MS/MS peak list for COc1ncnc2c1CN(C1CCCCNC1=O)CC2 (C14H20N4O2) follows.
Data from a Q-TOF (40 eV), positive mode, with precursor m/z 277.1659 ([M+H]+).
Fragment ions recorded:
• 70.0656 | 0.04 (C4H8N+)
• 84.0814 | 0.82 (C5H10N+)
• 86.0970 | 0.10 (C5H12N+)
• 92.0503 | 0.02 (C6H6N+)
• 96.0450 | 0.22 (C5H6NO+)
• 96.0817 | 0.09 (C6H10N+)
• 98.0971 | 0.02 (C6H12N+)
• 108.0453 | 0.02 (C6H6NO+)
• 111.0929 | 0.02 (C6H11N2+)
• 112.0765 | 0.05 (C6H10NO+)
• 113.1080 | 0.28 (C6H13N2+)
• 137.0719 | 1.00 (C7H9N2O+)
• 141.1029 | 0.26 (C7H13N2O+)
• 149.0718 | 0.07 (C8H9N2O+)
• 151.0874 | 0.03 (C8H11N2O+)
• 153.1033 | 0.03 (C8H13N2O+)
• 164.0827 | 0.10 (C8H10N3O+)
• 166.0980 | 0.09 (C8H12N3O+)
• 204.1142 | 0.11 (C11H14N3O+)
• 249.1714 | 0.05 (C13H21N4O+)
